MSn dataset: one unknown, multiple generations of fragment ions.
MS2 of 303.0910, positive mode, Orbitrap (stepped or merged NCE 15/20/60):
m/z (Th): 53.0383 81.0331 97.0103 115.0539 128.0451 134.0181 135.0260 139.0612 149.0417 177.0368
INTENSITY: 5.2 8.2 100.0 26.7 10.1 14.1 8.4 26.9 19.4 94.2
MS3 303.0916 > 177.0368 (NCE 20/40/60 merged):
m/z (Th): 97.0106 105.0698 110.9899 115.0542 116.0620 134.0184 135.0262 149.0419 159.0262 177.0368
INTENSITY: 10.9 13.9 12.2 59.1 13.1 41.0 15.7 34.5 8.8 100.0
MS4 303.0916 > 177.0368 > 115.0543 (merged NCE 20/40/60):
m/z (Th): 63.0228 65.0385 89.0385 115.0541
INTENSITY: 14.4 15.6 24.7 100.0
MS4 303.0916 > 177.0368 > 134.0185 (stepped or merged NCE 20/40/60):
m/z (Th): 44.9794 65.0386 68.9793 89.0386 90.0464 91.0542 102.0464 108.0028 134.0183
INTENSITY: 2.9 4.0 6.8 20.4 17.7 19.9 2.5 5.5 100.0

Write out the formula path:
C14H15N4O2S+ -(C4H6N4O)-> C10H9OS+ -(CH2OS)-> C9H7+
C14H15N4O2S+ -(C4H6N4O)-> C10H9OS+ -(C2H3O)-> C8H6S+
PRECURSOR_TYPE:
[M+H]+
Formula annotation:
C14H14N4O2S
Predicted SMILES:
Cn1cc(C(=O)N(Cc2ccoc2)Cc2cccs2)nn1
